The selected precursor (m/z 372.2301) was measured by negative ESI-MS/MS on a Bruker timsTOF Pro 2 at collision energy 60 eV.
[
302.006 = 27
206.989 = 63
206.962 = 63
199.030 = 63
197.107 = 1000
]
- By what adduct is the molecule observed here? [M-H]-
- Molecular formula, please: C21H31N3O3
- Predicted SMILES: COCC(C)(CCO)NC(=O)Cn1c(C2CCCCC2)nc2ccccc21
